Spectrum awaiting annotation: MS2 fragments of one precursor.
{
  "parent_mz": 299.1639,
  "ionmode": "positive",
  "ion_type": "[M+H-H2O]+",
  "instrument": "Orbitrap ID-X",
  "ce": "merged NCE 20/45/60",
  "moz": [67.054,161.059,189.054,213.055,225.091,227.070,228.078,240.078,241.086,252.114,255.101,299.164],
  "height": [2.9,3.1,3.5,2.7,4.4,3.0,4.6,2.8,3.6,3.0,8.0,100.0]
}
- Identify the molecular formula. C19H24O4
- Give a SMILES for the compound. C(=C(C)C=CC(=O)Cc1cc(O)c(C)c(O)c1C=O)C(C)CC
- Substance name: 6-[(3E,5E,7S)-5,7-dimethyl-2-oxonona-3,5-dienyl]-2,4-dihydroxy-3-methylbenzaldehyde
